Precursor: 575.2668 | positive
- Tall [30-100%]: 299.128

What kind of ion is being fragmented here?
[2M+Na]+
What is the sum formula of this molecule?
C14H17FN4O
Annotate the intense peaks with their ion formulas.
299.128 C14H17FN4NaO+
MS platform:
Bruker timsTOF Pro 2
CE:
20 eV
CCS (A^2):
234.6
